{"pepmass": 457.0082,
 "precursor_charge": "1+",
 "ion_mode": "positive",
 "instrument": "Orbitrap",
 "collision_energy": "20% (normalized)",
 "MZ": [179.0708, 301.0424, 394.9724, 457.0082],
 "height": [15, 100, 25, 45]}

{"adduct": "[M+H]+", "formula": "C17H15BrClFN4O3", "fragments": "394.9724 C15H10BrClFN4O+", "class": "Organoheterocyclic compounds / Benzimidazoles", "smiles": "Cn1cnc2c(F)c(Nc3ccc(Br)cc3Cl)c(C(=O)NOCCO)cc21", "name": "Selumetinib"}
